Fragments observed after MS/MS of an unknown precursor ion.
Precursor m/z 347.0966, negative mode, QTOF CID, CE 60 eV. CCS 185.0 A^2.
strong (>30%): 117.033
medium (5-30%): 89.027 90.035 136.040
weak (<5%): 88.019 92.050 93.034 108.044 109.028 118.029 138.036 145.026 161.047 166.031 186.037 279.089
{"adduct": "[M-H]-", "formula": "C16H14F2N4O3", "groups": "amide, methoxy, benzene ring", "smiles": "n1n[nH]c2ccc(C(=O)NCc3ccc(OC(F)F)c(OC)c3)cc12"}
